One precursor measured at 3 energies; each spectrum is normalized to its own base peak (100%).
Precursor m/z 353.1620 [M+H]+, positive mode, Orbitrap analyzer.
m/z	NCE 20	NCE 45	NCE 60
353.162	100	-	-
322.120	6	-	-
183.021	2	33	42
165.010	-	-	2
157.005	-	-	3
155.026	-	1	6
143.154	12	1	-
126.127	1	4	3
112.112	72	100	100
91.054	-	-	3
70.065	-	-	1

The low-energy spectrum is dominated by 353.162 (C18H26ClN2O3+), the high-energy spectrum by 112.112 (C7H14N+).
Q: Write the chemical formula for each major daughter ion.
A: 183.021 C9H8ClO2+, 143.154 C8H19N2+, 112.112 C7H14N+
Q: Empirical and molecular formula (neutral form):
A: C18H25ClN2O3
Q: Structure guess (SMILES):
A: CNCCC1CCN(C(=O)Cc2cc(Cl)c3c(c2)OCCO3)CC1
